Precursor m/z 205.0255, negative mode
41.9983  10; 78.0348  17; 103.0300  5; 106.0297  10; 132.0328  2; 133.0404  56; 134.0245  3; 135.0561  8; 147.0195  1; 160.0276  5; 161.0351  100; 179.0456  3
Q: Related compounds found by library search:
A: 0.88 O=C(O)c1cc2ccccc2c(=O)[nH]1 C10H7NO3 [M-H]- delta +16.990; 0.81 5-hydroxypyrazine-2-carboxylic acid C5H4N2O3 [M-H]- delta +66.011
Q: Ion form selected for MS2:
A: [M-H]-
Q: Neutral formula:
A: C9H6N2O4
Q: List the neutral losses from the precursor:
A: CO2 (carbon dioxide) to 161.0351
Q: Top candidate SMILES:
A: c12ccncc1C(=O)N(CC(=O)O)C2=O
Q: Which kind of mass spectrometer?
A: Orbitrap ID-X, MSn scans merged into one pseudo-MS2
Q: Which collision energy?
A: NCE 15/20/40/60 merged
